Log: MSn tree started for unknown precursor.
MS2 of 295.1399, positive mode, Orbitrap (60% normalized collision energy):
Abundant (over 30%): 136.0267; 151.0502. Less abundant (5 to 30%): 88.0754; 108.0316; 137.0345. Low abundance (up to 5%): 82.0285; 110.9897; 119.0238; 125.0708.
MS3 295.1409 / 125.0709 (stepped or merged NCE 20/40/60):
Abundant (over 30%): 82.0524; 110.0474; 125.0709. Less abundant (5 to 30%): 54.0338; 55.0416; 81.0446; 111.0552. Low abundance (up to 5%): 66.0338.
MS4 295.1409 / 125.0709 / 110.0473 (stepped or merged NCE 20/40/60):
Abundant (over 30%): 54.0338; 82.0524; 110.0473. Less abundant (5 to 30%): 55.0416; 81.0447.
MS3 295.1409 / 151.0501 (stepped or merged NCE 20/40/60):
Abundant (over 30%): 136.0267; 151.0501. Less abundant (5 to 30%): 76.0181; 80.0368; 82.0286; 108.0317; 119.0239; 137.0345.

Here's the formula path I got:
C13H19N4O4+, minus C7H10N2O3 gives C6H9N2O+, minus CH3 gives C5H6N2O+
C13H19N4O4+, minus C6H12N2O2 gives C7H7N2O2+
What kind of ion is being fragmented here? [M+H]+. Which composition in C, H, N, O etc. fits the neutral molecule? C13H18N4O4. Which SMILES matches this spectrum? c1(OC)ccc(NC(=O)NCC(=O)N2CCOCC2)cn1.
